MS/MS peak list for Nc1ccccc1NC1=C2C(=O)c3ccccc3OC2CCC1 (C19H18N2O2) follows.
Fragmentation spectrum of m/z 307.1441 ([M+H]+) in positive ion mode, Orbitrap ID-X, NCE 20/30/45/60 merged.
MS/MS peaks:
strong (>30%): 121.0280 199.0751 307.1440
medium (5-30%): 105.0331 132.0678 133.0757 184.0516 187.1227 213.1021
weak (<5%): 107.0488 128.0617 129.0695 145.0757 147.0800 157.0644 171.0917 175.0752 181.0645 197.0596
